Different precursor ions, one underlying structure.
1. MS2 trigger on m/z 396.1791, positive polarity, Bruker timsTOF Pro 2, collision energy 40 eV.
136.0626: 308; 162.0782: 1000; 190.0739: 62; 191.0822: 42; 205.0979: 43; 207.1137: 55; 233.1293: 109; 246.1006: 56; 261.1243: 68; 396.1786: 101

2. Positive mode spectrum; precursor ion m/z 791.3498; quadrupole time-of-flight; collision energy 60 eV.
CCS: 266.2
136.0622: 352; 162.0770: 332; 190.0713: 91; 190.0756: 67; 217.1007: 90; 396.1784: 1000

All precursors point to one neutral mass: 395.1718 from 396.1791 as [M+H]+, 395.1713 from 791.3498 as [2M+H]+.
formula: C19H21N7O3
fragments: from the [2M+H]+ precursor, 396.1784 C19H22N7O3+; 162.0770 C7H8N5+; 136.0622 C5H6N5+
smiles: COc1cc(NC(=O)C(C)n2cnc3c(N)ncnc32)ccc1N1CCCC1=O
name: 2-(6-amino-9H-purin-9-yl)-N-[3-methoxy-4-(2-oxopyrrolidin-1-yl)phenyl]propanamide
